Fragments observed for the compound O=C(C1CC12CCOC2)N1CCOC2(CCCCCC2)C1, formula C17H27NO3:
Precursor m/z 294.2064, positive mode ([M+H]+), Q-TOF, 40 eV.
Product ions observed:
67.055	8	C5H7+
77.040	31	C6H5+
79.055	49	C6H7+
81.071	31	C6H9+
93.070	9	C7H9+
95.050	51	C6H7O+
97.065	23	C6H9O+
99.045	9	C5H7O2+
107.050	54	C7H7O+
107.086	11	C8H11+
109.102	79	C8H13+
125.060	35	C7H9O2+
150.092	10	C9H12NO+
168.102	10	C9H14NO2+
168.139	19	C10H18NO+
170.155	100	C10H20NO+
186.113	8	C9H16NO3+
264.196	14	C16H26NO2+
276.197	36	C17H26NO2+
294.208	36	C17H28NO3+
